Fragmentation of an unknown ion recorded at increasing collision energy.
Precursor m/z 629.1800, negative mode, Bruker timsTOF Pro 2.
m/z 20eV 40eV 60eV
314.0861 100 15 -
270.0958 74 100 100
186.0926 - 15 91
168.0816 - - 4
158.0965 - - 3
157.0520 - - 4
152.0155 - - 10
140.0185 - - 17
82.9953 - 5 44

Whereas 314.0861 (C17H16NO3S-) is the most intense fragment under gentle conditions, 270.0958 (C16H16NOS-) prevails under harsh ones.
Anyone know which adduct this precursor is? [2M-H]-. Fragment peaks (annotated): 314.0861 C17H16NO3S-; 270.0958 C16H16NOS-; 186.0926 C12H12NO-; 140.0185 C6H6NOS-; 82.9953 C4H3S-. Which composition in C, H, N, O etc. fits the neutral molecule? C17H17NO3S. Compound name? 4-phenyl-1-(thiophene-2-carbonyl)piperidine-4-carboxylic acid. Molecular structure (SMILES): O=C(c1cccs1)N1CCC(C(=O)O)(c2ccccc2)CC1.
